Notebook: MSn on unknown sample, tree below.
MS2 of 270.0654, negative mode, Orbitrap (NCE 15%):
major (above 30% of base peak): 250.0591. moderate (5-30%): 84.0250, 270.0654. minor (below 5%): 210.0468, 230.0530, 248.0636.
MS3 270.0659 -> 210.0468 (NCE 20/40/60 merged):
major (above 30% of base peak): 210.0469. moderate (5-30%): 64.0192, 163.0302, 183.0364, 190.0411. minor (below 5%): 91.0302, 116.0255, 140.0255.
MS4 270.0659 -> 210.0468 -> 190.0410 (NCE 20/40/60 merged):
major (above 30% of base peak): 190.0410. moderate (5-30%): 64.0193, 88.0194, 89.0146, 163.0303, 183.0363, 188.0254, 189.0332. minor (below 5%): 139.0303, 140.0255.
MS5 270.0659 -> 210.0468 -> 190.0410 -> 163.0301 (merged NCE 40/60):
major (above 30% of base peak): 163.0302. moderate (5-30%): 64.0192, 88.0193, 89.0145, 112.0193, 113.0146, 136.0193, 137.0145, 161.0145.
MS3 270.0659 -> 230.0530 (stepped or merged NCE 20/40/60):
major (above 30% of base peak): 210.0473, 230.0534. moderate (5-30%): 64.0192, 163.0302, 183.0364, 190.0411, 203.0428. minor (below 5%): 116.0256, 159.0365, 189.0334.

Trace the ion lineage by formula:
C12H8F4N3- -(F3H3)-> C12H5FN3- -(FH)-> C12H4N3- -(CHN)-> C11H3N2-
C12H8F4N3- -(F2H2)-> C12H6F2N3-
State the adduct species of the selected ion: [M-H]-
Suggest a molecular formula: C12H9F4N3
Give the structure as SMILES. Fc1ccc2ncnc(NC3CC3C(F)(F)F)c2c1
